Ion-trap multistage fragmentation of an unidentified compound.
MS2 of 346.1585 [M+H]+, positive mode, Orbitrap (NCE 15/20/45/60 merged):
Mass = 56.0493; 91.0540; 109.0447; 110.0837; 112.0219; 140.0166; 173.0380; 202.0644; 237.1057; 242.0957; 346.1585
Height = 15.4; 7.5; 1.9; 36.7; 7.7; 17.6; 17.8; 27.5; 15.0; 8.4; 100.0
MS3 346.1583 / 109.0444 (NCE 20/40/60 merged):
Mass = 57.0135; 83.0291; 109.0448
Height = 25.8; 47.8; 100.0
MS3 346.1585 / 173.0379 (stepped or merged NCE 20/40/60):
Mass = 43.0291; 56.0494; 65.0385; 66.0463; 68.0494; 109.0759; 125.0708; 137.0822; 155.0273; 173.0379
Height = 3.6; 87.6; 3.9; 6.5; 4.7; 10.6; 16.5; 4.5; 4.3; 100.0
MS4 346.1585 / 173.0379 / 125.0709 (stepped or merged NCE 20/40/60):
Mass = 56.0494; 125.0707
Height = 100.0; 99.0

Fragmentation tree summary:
C18H24N3O2S+, minus C12H15N gives C6H9N2O2S+, minus OS gives C6H9N2O+
{"formula": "C18H23N3O2S", "smiles": "S(=O)(=O)(c1c(C)nn(C)c1C)N1CC2(CC(c3ccccc3)C2)C1"}
